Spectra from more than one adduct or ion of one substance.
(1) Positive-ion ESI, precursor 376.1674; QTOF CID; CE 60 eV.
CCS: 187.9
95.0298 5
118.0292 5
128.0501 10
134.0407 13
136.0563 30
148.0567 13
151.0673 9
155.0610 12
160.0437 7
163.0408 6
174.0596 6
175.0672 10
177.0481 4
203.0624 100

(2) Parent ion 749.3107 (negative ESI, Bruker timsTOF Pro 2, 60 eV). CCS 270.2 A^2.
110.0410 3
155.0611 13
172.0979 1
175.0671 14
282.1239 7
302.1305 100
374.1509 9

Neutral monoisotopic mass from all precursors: 375.1601 from 376.1674 as [M+H]+; 375.1590 from 749.3107 as [2M-H]-.
Top-ranked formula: C19H22FN3O4
Product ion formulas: from the [M+H]+ precursor, 203.0624 C11H8FN2O+, 175.0672 C10H8FN2+, 174.0596 C10H7FN2+, 160.0437 C9H5FN2+, 118.0292 C7H4NO+
Suggested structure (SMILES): Cc1c(C(=O)N(CCC(=O)O)C2CCOCC2)cnn1-c1ccccc1F
What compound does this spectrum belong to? 3-{1-[1-(2-fluorophenyl)-5-methyl-1H-pyrazol-4-yl]-N-(oxan-4-yl)formamido}propanoic acid
